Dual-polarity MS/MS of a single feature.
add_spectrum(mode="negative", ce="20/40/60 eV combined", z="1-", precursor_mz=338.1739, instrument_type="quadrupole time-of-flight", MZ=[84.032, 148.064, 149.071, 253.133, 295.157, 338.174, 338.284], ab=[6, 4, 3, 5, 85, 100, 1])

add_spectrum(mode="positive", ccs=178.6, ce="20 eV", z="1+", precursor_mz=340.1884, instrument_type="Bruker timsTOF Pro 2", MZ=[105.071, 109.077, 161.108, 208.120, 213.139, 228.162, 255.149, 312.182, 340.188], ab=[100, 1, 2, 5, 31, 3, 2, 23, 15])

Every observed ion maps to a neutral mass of 339.1812 from 338.1739 as [M-H]-; 339.1811 from 340.1884 as [M+H]+.
- Candidate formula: C17H21N7O
- What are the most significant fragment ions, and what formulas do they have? from the [M+H]+ precursor, 213.139 C14H17N2+, 105.071 C8H9+
- In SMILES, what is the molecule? Cc1ccc(Cn2nc(C)c(CCC(=O)Nc3nnn[nH]3)c2C)cc1
